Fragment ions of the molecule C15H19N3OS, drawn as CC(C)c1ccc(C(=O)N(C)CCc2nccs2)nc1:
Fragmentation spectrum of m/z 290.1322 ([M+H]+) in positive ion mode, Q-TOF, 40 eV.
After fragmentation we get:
# dominant [>30%]
112.0221; 120.0814
# intermediate [5-30%]
93.0706; 138.0920; 148.0763; 161.1083
# minor [<5%]
77.0392; 91.0550; 179.1190
Collision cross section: 168.3
